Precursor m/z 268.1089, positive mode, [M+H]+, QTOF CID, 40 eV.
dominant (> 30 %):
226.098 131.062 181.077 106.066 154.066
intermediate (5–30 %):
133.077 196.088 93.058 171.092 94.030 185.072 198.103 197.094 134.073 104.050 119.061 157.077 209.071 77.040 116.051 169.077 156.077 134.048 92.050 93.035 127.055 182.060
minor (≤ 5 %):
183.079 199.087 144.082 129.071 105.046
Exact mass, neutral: 267.1008. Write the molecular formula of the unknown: C15H13N3O2. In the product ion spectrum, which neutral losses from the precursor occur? C2H2O (ketene) to 226.098. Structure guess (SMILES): CC(=O)Nc1cc(-c2ccoc2)nn1-c1ccccc1.
